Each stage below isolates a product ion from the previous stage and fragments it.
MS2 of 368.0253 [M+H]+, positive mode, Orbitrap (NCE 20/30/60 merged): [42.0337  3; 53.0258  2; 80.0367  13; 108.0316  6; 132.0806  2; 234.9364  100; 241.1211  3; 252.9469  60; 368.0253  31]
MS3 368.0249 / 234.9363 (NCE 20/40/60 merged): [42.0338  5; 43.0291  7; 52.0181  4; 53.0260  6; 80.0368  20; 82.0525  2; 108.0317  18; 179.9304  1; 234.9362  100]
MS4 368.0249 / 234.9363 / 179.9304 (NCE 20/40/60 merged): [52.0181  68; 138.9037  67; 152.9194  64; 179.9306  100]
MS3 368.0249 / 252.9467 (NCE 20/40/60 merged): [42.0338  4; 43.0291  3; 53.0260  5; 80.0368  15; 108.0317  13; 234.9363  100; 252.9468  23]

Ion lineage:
C14H15IN3O+, minus C9H11N gives C5H4IN2O+, minus C2HNO gives C3H3IN+
FORMULA	C14H14IN3O
SMILES	CC1Cc2ccccc2N1C(=O)c1nn(C)cc1I
NAME	1-[(4-iodo-1-methyl-1H-pyrazol-3-yl)carbonyl]-2-methylindoline
